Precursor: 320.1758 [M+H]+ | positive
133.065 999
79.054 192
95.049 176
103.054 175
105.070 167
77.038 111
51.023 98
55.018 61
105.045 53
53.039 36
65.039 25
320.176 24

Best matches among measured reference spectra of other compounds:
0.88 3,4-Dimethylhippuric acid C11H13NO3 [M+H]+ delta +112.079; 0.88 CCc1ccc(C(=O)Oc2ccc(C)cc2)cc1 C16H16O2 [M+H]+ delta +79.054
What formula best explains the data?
C20H21N3O
Major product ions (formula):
133.065 C9H9O+; 103.054 C8H7+; 79.054 C6H7+
Loss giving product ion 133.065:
C11H13N3
What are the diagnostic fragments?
77.038 = phenyl
SMILES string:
Cc1nc2ccccc2n1C1CN(Cc2ccc3c(c2)CCO3)C1
Instrument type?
Orbitrap ID-X, MSn scans merged into one pseudo-MS2
CE:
NCE 20/30/40/60 merged
